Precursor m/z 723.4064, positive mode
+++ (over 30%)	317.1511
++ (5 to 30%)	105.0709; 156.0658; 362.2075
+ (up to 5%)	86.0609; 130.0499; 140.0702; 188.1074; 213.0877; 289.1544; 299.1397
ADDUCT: [2M+H]+
FORMULA: C19H27N3O4
SMILES: Cc1ccc(CN2CC(C(=O)N(CCN(C)C)CC(=O)O)CC2=O)cc1
INSTRUMENT: Bruker timsTOF Pro 2
COLLISION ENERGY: 60 eV
CCS: 262.1
